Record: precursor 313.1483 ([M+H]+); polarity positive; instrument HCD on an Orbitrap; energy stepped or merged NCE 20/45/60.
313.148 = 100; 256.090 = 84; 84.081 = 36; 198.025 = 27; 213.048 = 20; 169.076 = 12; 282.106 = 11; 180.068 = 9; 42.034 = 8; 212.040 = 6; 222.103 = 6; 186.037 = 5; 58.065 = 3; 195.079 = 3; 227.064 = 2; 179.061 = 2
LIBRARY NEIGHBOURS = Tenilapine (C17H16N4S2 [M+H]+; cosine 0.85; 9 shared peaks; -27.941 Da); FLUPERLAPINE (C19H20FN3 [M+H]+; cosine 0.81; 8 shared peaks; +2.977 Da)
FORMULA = C17H20N4S
FRAGMENTS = 256.090 C14H14N3S+; 198.025 C11H6N2S+; 84.081 C5H10N+
CLASS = Organoheterocyclic compounds > Benzodiazepines
NAME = olanzapine
SMILES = Cc1cc2c(s1)Nc1ccccc1N=C2N1CCN(C)CC1
